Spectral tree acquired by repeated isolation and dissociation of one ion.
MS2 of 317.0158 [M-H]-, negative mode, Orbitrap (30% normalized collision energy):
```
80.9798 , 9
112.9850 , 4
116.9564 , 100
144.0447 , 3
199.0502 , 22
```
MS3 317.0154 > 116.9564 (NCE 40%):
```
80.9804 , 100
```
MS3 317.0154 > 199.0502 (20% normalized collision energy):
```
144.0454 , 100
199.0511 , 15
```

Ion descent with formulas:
C15H10ClN2O2S- -(C11H8N2O2)-> C4H2ClS-
C15H10ClN2O2S- -(C4H3ClS)-> C11H7N2O2-
Formula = C15H11ClN2O2S
Smiles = O=C(NCc1ccnc(-c2ccco2)c1)c1ccc(Cl)s1
